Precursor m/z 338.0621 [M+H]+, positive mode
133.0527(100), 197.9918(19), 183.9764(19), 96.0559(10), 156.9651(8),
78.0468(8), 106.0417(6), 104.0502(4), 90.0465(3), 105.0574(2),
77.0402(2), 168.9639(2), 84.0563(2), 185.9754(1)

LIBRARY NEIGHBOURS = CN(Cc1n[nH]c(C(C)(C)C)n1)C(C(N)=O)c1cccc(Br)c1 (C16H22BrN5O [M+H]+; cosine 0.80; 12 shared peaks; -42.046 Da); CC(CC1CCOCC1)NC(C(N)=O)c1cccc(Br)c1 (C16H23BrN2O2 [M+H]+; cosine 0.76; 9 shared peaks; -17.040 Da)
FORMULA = C13H16BrN5O
PRECURSOR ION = C13H17BrN5O+
DIAGNOSTIC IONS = 77.0402 = phenyl
RDBE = 8
SMILES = CN(Cc1ncnn1C)C(C(N)=O)c1cccc(Br)c1
INSTRUMENT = Bruker timsTOF Pro 2
COLLISION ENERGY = 60 eV
CCS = 166.7
